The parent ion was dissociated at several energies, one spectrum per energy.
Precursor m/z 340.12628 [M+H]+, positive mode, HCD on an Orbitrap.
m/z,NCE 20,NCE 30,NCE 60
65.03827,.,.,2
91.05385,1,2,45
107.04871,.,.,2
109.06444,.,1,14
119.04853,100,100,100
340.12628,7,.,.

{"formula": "C16H16F3N3O2", "smiles": "Cc1ccccc1C(=O)N1CCCC(c2nnc(C(F)(F)F)o2)C1"}
